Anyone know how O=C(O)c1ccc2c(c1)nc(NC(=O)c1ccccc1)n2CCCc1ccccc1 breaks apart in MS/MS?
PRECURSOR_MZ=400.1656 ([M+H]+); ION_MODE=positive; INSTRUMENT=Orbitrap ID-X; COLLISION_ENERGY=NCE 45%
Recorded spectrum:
s (> 30 %): [105.033 [C7H5O+]]
m (5–30 %): [95.049, 278.129 [C17H16N3O+]]
w (≤ 5 %): [91.054 [C7H7+]]
